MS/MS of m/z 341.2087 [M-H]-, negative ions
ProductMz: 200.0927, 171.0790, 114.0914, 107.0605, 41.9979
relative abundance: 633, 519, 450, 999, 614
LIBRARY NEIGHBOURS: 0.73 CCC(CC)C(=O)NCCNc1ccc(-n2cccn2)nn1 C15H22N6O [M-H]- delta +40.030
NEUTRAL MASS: 342.2168
FORMULA: C18H26N6O
RDBE: 9
SMILES: CCC(CC)C(=O)NCCNc1ccc(Nc2cccc(C)n2)nn1
INSTRUMENT: Orbitrap ID-X
COLLISION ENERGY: NCE 60
